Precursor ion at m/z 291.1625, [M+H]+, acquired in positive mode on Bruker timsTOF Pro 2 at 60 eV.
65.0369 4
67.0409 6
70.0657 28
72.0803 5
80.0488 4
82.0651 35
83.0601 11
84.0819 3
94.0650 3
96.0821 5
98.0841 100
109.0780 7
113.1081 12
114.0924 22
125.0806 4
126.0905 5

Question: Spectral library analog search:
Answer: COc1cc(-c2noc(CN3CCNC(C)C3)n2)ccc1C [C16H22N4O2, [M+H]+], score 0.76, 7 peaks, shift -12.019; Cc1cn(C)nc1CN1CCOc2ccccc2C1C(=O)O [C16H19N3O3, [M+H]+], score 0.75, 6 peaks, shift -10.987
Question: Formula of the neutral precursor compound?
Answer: C15H19FN4O
Question: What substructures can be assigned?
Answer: secondary amine; tertiary amine; benzene ring; piperazine; aryl fluoride
Question: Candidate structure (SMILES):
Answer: Cc1cc(-c2noc(CN3CCNC(C)C3)n2)ccc1F
